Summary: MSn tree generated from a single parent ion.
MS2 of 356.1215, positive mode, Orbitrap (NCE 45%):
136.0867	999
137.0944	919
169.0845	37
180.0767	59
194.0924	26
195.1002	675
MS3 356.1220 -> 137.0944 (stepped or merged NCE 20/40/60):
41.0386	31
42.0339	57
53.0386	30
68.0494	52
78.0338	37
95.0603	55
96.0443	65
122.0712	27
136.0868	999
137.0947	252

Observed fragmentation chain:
C16H17F3N3O3+ -(C9H6F3O3)-> C7H11N3+
Q: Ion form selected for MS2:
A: [M+H]+
Q: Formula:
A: C16H16F3N3O3
Q: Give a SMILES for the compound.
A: COC(=O)C1CCc2nnc(COc3cccc(C(F)(F)F)c3)n2C1
